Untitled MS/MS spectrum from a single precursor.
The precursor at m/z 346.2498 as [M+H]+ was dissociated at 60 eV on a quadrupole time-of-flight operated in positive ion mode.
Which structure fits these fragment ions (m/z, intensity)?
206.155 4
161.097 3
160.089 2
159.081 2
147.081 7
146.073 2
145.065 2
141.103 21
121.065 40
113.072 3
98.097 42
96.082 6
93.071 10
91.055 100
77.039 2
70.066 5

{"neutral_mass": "345.2416", "precursor_ion": "C20H32N3O2+", "fragments": "121.065 C8H9O+, 98.097 C6H12N+, 91.055 C7H7+", "diagnostic_ions": "91.055 = benzyl/tropylium, 77.039 = phenyl", "formula": "C20H31N3O2", "rdbe": "7", "groups": "methoxy, tertiary amine, urea, benzene ring, piperidine", "smiles": "COc1ccccc1CC1CCN(C(=O)NC2CCN(C)CC2)CC1"}
